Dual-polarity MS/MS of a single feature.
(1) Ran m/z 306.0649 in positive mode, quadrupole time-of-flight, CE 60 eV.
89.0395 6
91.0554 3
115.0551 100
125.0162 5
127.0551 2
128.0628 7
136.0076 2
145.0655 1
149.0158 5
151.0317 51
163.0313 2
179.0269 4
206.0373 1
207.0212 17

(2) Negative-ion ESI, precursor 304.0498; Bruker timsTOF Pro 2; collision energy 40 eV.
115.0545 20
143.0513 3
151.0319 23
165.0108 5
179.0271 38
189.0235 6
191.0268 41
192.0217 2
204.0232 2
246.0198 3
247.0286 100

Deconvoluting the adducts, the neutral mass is 305.0576 from 306.0649 as [M+H]+, 305.0571 from 304.0498 as [M-H]-.
1. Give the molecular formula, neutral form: C14H12ClN3O3
2. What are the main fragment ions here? from the [M+H]+ precursor, 207.0212 C11H8ClO2+; 151.0317 C9H8Cl+; 149.0158 C9H6Cl+; 128.0628 C10H8+; 115.0551 C9H7+
3. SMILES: o1c(C(=O)Nc2nonc2C)c(C)c2cc(Cl)c(C)cc12
4. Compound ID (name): 5-chloro-3,6-dimethyl-N-(4-methyl-1,2,5-oxadiazol-3-yl)-1-benzofuran-2-carboxamide
